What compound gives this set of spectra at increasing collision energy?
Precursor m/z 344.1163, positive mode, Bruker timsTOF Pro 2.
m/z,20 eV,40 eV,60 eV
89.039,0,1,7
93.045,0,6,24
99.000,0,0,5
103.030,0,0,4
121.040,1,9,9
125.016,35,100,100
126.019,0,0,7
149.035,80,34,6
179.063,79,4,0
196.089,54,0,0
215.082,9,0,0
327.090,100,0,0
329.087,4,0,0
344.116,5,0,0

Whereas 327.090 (C18H16ClN2O2+) is the most intense fragment under gentle conditions, 125.016 (C7H6Cl+) prevails under harsh ones.
{"adduct": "[M+H]+", "fragments": "327.090 C18H16ClN2O2+, 196.089 C11H15ClN+, 179.063 C11H12Cl+, 149.035 C7H5N2O2+, 125.016 C7H6Cl+, 93.045 C5H5N2+", "formula": "C18H18ClN3O2", "smiles": "NC(=O)c1ncccc1C(=O)NCC1(c2ccc(Cl)cc2)CCC1"}
